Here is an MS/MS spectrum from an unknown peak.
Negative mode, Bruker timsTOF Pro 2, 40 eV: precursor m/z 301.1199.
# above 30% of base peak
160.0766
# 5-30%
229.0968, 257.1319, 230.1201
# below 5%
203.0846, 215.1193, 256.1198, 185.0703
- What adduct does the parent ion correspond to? [M-H]-
- Theoretical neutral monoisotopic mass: 302.1267
- Which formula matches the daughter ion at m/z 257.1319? C15H17N2O2-
- From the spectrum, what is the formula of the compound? C16H18N2O4
- Sum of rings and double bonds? 9
- Structure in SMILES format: CC(=O)N1CCc2cc(C(=O)NC3CC(C(=O)O)C3)ccc21
